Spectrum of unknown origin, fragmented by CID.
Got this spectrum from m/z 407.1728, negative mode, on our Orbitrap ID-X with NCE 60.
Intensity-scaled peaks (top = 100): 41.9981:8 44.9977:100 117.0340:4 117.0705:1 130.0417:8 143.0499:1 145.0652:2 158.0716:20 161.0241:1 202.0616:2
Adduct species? [M+HCOO]-
Which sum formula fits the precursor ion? C22H23N4O4-
Which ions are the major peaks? 158.0716 C9H8N3-; 117.0340 C8H5O-; 41.9981 CNO-
Diagnostic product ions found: 41.9981 = cyanate
Proposed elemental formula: C21H22N4O2
Predicted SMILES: Cn1cc(C(=O)NCC2(C(O)c3ccccc3)CC2)c(-c2cccnc2)n1
